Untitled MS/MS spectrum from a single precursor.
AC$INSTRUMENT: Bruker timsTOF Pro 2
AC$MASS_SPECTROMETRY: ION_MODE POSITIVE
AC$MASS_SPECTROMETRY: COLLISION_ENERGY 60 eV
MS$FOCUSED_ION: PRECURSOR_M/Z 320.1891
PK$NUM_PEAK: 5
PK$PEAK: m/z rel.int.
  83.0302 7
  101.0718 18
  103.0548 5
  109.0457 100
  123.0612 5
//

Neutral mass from [M+H]+: 320.1891 - 1.0073 = 319.1818 Da.
Accurate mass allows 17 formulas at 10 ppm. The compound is C16H22FN5O (+3.1 ppm, 8 rings plus double bonds).
Key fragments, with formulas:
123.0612 C8H8F+, loss of C8H15N5O
109.0457 C7H6F+, loss of C9H17N5O; fluorobenzyl
101.0718 C4H9N2O+, loss of C12H14FN3
Best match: CC(Cn1cncn1)NC(=O)NCC(C)(C)c1ccc(F)cc1 [C16H22FN5O]
